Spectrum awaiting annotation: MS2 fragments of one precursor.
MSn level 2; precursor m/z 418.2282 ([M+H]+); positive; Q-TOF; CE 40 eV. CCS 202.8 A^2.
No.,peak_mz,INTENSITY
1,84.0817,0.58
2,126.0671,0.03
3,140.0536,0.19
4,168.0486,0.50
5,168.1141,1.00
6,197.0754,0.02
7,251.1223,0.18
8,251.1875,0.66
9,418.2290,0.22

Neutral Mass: 417.2198
Precursor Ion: C21H32N5O2S+
Fragments: 251.1875 C13H23N4O+; 168.1141 C8H14N3O+; 168.0486 C8H10NOS+; 140.0536 C7H10NS+; 84.0817 C5H10N+
Diagnostic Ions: 84.0817 = tetrahydropyridinium (piperidine type)
Formula: C21H31N5O2S
Rdbe: 9
Groups: amide; aniline nitrogen; piperidine; thiazole
Smiles: CC(C)c1nc(CC(=O)N2CCCC(n3ncc(N(C)C(C)C)cc3=O)C2)cs1
